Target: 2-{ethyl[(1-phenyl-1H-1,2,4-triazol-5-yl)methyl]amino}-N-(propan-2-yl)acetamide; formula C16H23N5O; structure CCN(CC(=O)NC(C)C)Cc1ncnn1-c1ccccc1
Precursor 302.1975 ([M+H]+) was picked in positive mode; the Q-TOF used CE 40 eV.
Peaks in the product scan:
Abundant [30-100%]:
72.082 [C4H10N+] 157.134 [C8H17N2O+] 158.072 [C9H8N3+]
Less abundant [5-30%]:
70.066 [C4H8N+] 100.076 [C5H10NO+] 131.061 215.130 [C12H15N4+]
Low abundance [0-5%]:
115.087 [C5H11N2O+] 129.103 [C6H13N2O+]
CCS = 175.0
